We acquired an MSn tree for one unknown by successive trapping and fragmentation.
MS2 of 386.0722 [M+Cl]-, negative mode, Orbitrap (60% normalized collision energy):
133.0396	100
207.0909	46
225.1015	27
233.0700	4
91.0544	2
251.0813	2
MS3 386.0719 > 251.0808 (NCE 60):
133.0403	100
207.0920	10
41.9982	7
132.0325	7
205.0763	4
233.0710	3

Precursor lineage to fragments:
C19H17ClN3O2S- -(C4H6ClNS)-> C15H11N2O2-
- Anyone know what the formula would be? C19H17N3O2S
- 2D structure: Cc1ccccc1C(=O)Nc1ccccc1NC(=O)Nc1cccs1
